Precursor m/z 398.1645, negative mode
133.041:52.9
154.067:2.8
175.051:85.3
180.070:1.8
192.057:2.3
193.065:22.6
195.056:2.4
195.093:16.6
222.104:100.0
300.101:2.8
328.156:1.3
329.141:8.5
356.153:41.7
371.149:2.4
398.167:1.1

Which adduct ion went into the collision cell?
[M-H]-
Elemental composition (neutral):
C23H21N5O2
How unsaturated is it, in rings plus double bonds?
16
What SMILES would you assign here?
CCn1ncc2c(C(=O)Nc3cccc(NC(C)=O)c3)cc(-c3ccccc3)nc21
MS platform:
Bruker timsTOF Pro 2
Energy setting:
40 eV
CCS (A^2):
208.9
